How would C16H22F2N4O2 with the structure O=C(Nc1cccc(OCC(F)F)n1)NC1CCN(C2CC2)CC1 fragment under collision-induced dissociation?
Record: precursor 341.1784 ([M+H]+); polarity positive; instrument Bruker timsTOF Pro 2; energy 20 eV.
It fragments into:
|m/z (Th)|rel. int.|assignment|
|---:|---:|---:|
|341.179|1000|C16H23F2N4O2+|
|201.048|654|C8H7F2N2O2+|
|175.069|135|C7H9F2N2O+|
|167.119|141||
|141.139|336|C8H17N2+|
|124.113|98|C8H14N+|
